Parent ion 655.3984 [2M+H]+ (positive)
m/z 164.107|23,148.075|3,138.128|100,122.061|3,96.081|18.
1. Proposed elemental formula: C19H25N3O2
2. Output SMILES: CC(=O)Nc1cccc(CNC(=O)c2cc(C)n(C(C)C)c2C)c1
3. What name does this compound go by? N-[(3-acetamidophenyl)methyl]-2,5-dimethyl-1-(propan-2-yl)-1H-pyrrole-3-carboxamide
4. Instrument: Bruker timsTOF Pro 2
5. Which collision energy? 60 eV
6. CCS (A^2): 259.1
